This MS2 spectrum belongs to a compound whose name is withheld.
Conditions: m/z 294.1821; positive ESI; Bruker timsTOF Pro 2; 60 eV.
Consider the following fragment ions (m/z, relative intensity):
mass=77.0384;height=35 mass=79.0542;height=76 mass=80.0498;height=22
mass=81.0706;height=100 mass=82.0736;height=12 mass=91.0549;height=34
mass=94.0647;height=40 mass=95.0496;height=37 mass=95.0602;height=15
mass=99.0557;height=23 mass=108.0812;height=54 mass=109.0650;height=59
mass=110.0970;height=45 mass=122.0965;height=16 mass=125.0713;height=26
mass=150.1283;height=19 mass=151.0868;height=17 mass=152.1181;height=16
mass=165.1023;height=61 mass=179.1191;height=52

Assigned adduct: [M+H]+. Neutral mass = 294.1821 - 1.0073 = 293.1748 Da.
Elemental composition C15H23N3O3 (+3.0 ppm, RDBE 6), picked from 14 formulas within 10 ppm.
Main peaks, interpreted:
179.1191 C10H15N2O+, loss of C5H9NO2
165.1023 C9H13N2O+, loss of C6H11NO2
110.0970 C7H12N+, loss of C8H12N2O3
108.0812 C7H10N+, loss of C8H14N2O3
94.0647 C6H8N+, loss of C9H16N2O3
81.0706 C6H9+, loss of C9H15N3O3
79.0542 C6H7+, loss of C9H17N3O3
Matched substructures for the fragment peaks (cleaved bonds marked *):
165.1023 *C1CCCC1(*)c1nnc(CC)o1
110.0970 *N1CC2CCCC2(*)C1
108.0812 *N1CC2CCCC2(*)C1
Record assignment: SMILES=CCc1nnc(C23CCCC2CN(C(=O)C(C)(C)O)C3)o1; formula=C15H23N3O3
